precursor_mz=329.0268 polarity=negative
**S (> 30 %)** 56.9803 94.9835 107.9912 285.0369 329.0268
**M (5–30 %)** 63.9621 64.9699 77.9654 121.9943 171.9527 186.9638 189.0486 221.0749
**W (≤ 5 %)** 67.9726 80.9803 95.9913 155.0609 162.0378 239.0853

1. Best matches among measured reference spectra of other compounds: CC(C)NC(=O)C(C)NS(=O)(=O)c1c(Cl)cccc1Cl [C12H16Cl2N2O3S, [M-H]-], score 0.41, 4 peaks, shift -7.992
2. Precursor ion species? [M-H]-
3. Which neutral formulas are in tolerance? C13H4F6N4 (+0.2 ppm), C12H14N2O5S2 (-1.0 ppm), C12H6N6O6 (-2.4 ppm), C10H11ClF4N4S (+3.5 ppm), C8H8ClFN10S (+4.3 ppm); 54 CHNOPSFCl formulas within 5 ppm
4. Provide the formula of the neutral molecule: C12H14N2O5S2
5. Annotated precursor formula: C12H13N2O5S2-
6. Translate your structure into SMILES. COC1(C(=O)O)CCN(S(=O)(=O)c2ccc(C#N)s2)CC1
7. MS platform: Orbitrap ID-X, MSn scans merged into one pseudo-MS2
8. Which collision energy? stepped or merged NCE 20/30/40/60
